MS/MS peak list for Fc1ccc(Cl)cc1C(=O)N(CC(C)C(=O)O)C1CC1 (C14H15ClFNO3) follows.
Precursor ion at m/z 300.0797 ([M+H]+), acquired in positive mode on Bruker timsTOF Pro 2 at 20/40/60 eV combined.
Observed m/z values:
108.9845(71) C6H2Cl+, 126.0927(40) C7H12NO+, 128.9908(263) C6H3ClF+, 156.9866(1000) C7H3ClFO+, 226.0437(246) C11H10ClFNO+, 282.0697(236) C14H14ClFNO2+
CCS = 161.9
